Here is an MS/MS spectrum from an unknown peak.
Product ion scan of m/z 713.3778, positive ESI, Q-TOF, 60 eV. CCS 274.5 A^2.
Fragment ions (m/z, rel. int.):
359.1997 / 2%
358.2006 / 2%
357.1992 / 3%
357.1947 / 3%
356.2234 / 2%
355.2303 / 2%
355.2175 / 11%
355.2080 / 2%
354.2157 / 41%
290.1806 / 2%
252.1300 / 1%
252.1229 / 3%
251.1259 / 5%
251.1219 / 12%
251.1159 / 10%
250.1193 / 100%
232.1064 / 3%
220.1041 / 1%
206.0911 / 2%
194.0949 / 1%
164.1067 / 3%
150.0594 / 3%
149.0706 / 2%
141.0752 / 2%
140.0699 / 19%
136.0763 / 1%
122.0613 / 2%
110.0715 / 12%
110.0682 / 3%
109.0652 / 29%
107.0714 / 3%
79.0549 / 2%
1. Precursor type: [2M+H]+
2. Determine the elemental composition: C19H24N4O3
3. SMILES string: CC1=C(C(=O)N2CC(N3CC(c4nc(C5CC5)no4)CC3=O)C2)CCC1
